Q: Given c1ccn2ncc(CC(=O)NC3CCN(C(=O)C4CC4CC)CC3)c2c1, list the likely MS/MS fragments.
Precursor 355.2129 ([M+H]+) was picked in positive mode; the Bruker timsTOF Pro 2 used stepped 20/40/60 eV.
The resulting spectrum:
84.081 10 C5H10N+
97.065 11 C6H9O+
104.050 6 C7H6N+
131.061 51 C8H7N2+
159.056 4 C9H7N2O+
176.083 9 C9H10N3O+
180.139 4 C11H18NO+
197.166 6 C11H21N2O+
242.129 4 C14H16N3O+
259.156 100 C14H19N4O+
355.214 95 C20H27N4O2+
Collision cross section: 181.3
